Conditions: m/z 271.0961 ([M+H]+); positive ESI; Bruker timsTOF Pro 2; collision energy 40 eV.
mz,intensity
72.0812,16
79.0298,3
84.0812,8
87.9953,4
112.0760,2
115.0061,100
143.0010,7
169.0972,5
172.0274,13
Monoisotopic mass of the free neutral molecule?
270.0884
Which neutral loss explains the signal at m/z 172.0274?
C5H9NO
Molecular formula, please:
C11H15ClN4O2
Substructure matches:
amide, pyrrolidine, pyrazole, aryl chloride
Please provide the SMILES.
O=C(Cn1cc(Cl)cn1)NCC(=O)N1CCCC1
